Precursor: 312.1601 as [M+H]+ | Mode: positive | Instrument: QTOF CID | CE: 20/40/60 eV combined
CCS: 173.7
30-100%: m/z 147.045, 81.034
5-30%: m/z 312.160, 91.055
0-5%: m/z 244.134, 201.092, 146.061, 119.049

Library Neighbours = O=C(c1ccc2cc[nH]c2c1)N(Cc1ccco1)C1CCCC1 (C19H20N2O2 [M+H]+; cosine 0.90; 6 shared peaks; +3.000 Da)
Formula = C19H21NO3
Fragments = 147.045 C9H7O2+, 119.049 C8H7O+, 91.055 C7H7+, 81.034 C5H5O+
Smiles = O=C(c1ccc2c(c1)CCO2)N(Cc1ccco1)C1CCCC1
